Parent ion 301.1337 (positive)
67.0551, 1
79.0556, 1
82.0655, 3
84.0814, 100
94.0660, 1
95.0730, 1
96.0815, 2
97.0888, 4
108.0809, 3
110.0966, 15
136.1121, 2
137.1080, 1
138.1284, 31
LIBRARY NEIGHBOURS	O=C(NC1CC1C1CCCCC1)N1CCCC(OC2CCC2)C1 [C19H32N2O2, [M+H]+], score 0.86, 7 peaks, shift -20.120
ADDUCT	[M+H]+
FORMULA	C12H20N4O3S
GROUPS	alcohol; sulfonamide; piperidine
SMILES	n1nn(C2CCCN(S(=O)(=O)CC3CC3)C2)cc1CO
INSTRUMENT	Bruker timsTOF Pro 2
COLLISION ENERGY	40 eV
CCS	166.7
